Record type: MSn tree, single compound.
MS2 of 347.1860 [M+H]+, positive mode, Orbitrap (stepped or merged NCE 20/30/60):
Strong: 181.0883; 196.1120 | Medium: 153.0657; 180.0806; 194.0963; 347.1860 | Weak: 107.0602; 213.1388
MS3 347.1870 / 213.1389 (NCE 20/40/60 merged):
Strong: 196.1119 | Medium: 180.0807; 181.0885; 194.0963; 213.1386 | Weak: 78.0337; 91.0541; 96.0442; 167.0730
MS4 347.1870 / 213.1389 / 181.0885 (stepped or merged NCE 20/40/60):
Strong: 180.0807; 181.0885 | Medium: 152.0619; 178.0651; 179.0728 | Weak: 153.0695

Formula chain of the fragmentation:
C21H23N4O+, minus C7H6N2O gives C14H17N2+, minus CH6N gives C13H11N+
Formula	C21H22N4O
Smiles	Cc1ccc(CC(NC(=O)c2n[nH]c3c2CCC3)c2ccccn2)cc1
